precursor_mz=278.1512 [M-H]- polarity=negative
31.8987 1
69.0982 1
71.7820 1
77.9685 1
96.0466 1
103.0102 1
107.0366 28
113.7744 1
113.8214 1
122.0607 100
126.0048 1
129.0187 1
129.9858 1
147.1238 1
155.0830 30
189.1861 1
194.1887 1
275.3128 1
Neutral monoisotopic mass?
279.1583
Give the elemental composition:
C14H21N3O3
Fragment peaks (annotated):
155.0830 C7H11N2O2-, 122.0607 C7H8NO-, 107.0366 C6H5NO-
Propose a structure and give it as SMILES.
COc1cccc(NC(=O)CN(CC(N)=O)C(C)C)c1
MS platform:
Bruker timsTOF Pro 2
Collision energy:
stepped 20/40/60 eV
CCS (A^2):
178.1
